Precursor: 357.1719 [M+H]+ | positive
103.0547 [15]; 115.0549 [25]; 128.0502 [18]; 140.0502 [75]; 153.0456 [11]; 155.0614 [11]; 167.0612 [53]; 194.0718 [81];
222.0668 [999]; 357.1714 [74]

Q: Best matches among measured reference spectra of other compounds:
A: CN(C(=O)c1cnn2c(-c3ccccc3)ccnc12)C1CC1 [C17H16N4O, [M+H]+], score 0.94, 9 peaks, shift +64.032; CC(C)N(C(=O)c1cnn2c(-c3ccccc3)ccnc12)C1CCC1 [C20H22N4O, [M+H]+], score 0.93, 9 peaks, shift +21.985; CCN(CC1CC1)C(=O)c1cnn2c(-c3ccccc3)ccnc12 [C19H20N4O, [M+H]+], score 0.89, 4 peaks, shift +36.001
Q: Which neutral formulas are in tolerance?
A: C22H20N4O (+2.6 ppm), C12H21FN10S (-2.6 ppm), C19H24N4OS (-6.9 ppm), C15H25N4O4P (+9.2 ppm); 57 CHNOPSFCl formulas within 10 ppm
Q: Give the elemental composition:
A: C22H20N4O
Q: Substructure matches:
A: amide; benzene ring; pyrazole; pyrimidine
Q: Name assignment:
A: N-methyl-7-phenyl-N-(2-phenylethyl)pyrazolo[1,5-a]pyrimidine-3-carboxamide
Q: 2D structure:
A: CN(CCc1ccccc1)C(=O)c1cnn2c(-c3ccccc3)ccnc12
Q: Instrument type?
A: Bruker timsTOF Pro 2
Q: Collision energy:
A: 20/40/60 eV combined
Q: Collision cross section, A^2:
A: 184.3
